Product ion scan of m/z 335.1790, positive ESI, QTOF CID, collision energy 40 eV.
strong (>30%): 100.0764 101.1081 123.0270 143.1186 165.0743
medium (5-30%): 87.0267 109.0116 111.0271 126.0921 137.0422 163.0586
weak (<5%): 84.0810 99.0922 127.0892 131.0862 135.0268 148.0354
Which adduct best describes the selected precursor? [M+H]+
Candidate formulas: C18H26N2O2S (+0.7 ppm), C11H26F3N4O2P (-8.5 ppm), C15H27ClF4O (+9.2 ppm); 40 CHNOPSFCl formulas within 10 ppm
Which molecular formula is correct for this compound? C18H26N2O2S
functional_groups: amide; thioether; benzene ring
Structure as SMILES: CC(=O)N1CCCN(C(=O)C(Sc2ccccc2)C(C)C)CC1
